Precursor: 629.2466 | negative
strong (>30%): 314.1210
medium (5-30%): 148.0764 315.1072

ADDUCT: [2M-H]-
FORMULA: C18H18FNO3
FRAGMENTS: 148.0764 C9H10NO-
RDBE: 10
SMILES: CCc1ccccc1C(=O)NC(CC(=O)O)c1ccc(F)cc1
NAME: 3-[(2-ethylphenyl)formamido]-3-(4-fluorophenyl)propanoic acid
INSTRUMENT: Bruker timsTOF Pro 2
COLLISION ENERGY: 20/40/60 eV combined
CCS: 239.1
